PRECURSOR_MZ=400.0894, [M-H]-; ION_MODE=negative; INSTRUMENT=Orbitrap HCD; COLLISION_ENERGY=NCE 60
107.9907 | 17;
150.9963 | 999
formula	C20H20ClN3O2S
fragments	150.9963 C8H4ClO-
rdbe	12
smiles	O=C(NCCn1cnc2ccsc2c1=O)C1(c2ccc(Cl)cc2)CCCC1
